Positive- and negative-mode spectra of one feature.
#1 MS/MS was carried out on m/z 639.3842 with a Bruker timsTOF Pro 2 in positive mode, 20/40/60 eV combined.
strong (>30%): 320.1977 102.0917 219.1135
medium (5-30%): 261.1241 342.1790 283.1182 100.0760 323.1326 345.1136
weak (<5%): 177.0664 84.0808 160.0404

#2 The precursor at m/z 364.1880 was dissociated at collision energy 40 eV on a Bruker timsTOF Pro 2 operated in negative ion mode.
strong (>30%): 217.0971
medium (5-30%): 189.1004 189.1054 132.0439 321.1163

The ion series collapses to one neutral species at 319.1885 from 639.3842 as [2M+H]+; 319.1898 from 364.1880 as [M+HCOO]-.
1. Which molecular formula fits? C17H25N3O3
2. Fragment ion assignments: from the [M+HCOO]- precursor, 217.0971 C12H13N2O2-; 132.0439 C8H6NO-
3. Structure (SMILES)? CC(C)NC(=O)c1cccc(CNC(=O)N2CCOC(C)C2)c1
